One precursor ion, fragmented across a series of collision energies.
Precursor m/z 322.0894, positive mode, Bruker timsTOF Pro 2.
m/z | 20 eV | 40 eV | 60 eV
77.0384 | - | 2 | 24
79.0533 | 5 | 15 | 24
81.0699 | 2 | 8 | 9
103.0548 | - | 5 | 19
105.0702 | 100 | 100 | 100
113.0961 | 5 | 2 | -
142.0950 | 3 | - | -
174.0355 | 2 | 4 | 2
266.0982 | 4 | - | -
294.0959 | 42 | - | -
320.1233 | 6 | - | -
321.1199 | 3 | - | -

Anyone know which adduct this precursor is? [M+H-NH3]+. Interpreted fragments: 105.0702 C8H9+; 103.0548 C8H7+; 79.0533 C6H7+; 77.0384 C6H5+. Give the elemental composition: C19H18N2O2S. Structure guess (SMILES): Cc1ccccc1CNC(=O)Cn1cc(-c2ccccc2)sc1=O. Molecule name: N-[(2-methylphenyl)methyl]-2-(2-oxo-5-phenyl-2,3-dihydro-1,3-thiazol-3-yl)acetamide.
